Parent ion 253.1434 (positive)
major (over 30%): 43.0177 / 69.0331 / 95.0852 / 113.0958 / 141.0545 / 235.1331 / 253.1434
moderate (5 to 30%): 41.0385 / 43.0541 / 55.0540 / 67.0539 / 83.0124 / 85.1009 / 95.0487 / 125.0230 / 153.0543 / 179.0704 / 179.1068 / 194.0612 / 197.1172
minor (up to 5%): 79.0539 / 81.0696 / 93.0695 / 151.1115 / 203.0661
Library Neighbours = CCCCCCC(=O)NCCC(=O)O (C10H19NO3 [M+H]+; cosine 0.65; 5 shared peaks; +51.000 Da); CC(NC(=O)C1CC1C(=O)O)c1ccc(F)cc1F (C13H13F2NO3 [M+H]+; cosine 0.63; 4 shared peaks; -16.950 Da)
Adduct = [M+H-H2O]+
Formula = C14H22O5
Fragments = 235.1331 C14H19O3+; 141.0545 C7H9O3+; 113.0958 C7H13O+; 95.0852 C7H11+; 85.1009 C6H13+; 69.0331 C4H5O+; 67.0539 C5H7+; 43.0177 C2H3O+
Neutral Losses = H2O (water) to 235.1331
Rdbe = 4
Groups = alcohol
Smiles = O=c1oc(CC(O)C(C)C(O)C(C)C)cc(O)c1C
Instrument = Orbitrap ID-X
Collision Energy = merged NCE 15/20/60
